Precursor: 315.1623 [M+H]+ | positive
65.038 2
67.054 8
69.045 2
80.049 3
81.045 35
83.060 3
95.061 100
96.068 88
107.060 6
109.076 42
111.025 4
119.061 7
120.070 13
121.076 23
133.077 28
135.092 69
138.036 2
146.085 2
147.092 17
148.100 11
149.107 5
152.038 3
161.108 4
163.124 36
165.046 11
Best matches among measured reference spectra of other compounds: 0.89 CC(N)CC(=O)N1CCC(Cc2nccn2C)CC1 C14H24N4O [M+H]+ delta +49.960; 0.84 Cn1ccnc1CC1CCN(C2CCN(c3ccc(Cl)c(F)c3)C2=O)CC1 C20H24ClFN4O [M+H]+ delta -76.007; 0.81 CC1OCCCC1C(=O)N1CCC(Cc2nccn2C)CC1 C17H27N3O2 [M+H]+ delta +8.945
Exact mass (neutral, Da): 314.1543
Formula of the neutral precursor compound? C17H19FN4O
Assign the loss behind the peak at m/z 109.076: C11H11FN2O
Substructure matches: benzene ring, piperidine, imidazole, aryl fluoride
SMILES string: Cn1ccnc1CC1CCN(c2nc3cc(F)ccc3o2)CC1
Instrument: Bruker timsTOF Pro 2
Which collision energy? 60 eV
Collision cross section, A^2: 169.7
